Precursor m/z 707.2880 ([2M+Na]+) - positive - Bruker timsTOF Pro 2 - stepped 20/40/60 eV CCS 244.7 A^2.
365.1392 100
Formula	C18H19FN4O2
